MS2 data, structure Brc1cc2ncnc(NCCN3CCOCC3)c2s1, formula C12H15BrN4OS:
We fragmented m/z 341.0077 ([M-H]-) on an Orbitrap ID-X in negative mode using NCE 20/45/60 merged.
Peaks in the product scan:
**intense** 341.007 [C12H14BrN4OS-], 78.918 [Br-]
**moderate** 134.890, 227.923 [C6H3BrN3S-], 253.938 [C8H5BrN3S-], 161.901
**faint** 177.896, 216.988, 310.996 [C11H12BrN4S-], 236.995
